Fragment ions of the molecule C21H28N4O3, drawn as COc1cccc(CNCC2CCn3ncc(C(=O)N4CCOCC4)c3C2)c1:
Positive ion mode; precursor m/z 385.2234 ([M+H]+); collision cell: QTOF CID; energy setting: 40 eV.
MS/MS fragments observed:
# mz, Relative intensity
298.1558, 100
281.1308, 14
270.1605, 11
269.1300, 18
241.1344, 19
163.0872, 15
161.0719, 14
121.0650, 97
